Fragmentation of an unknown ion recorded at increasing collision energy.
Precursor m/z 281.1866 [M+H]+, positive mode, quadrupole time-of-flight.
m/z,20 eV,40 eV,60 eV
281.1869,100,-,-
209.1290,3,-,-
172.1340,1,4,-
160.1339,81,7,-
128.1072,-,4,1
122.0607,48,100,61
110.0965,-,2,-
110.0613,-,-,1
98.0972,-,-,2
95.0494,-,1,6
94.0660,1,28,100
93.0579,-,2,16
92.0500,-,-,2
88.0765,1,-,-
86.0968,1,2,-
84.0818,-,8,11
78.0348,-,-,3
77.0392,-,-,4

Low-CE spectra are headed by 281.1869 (C15H25N2O3+); high-CE spectra are headed by 94.0660 (C6H8N+).
fragments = 160.1339 C8H18NO2+; 122.0607 C7H8NO+; 94.0660 C6H8N+; 93.0579 C6H7N+; 84.0818 C5H10N+
formula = C15H24N2O3
smiles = COCC1CN(Cc2nc(C)ccc2O)CC(C)(C)O1
